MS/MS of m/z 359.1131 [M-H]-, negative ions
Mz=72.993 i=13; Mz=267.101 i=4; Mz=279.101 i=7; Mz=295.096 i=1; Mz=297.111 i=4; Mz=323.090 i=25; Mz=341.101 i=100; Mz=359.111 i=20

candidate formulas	C17H22F2O4S (-0.9 ppm), C19H20O7 (-1.5 ppm), C15H25ClN4S2 (-1.5 ppm), C13H29O5PS2 (+2.7 ppm), C12H20N6O5S (-3.4 ppm); 53 CHNOPSFCl formulas within 5 ppm
formula	C19H20O7
fragments	341.101 C19H17O6-; 323.090 C19H15O5-; 279.101 C18H15O3-
class	Benzenoids > Tetralins
smiles	CC1CC(=O)C2C(O)(C1)CC(O)C13OC21C(=O)c1cccc(O)c1C3O
instrument	Orbitrap ID-X
collision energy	NCE 15%
